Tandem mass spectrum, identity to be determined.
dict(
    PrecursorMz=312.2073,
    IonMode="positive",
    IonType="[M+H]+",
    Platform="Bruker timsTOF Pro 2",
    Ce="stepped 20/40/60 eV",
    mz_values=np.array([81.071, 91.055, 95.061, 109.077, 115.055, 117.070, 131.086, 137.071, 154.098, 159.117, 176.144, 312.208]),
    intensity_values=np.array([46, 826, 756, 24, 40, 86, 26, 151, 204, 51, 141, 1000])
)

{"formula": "C19H25N3O", "smiles": "Cn1cc(CCC(=O)NCC2(Cc3ccccc3)CCC2)cn1"}
